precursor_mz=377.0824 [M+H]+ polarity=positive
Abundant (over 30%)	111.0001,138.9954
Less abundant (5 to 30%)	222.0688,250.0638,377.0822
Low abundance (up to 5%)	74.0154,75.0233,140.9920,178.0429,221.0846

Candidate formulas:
C23H17FS2 (-1.2 ppm), C19H18Cl2N2O2 (+1.6 ppm), C17H13F5O4 (+4.6 ppm); 173 CHNOPSFCl formulas within 10 ppm
Identify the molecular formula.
C19H18Cl2N2O2
Top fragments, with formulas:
250.0638 C13H13ClNO2+, 222.0688 C12H13ClNO+, 138.9954 C7H4ClO+, 111.0001 C6H4Cl+
Structure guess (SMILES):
O=C(Nc1ccc(Cl)cc1)C1CCN(C(=O)c2ccc(Cl)cc2)CC1
Which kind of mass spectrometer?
Bruker timsTOF Pro 2
Energy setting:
20/40/60 eV combined
Collision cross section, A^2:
194.1
